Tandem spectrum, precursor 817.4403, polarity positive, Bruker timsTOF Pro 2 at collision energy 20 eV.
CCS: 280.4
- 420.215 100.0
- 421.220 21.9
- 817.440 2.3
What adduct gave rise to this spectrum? [2M+Na]+. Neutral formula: C24H31NO4. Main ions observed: 420.215 C24H31NNaO4+.
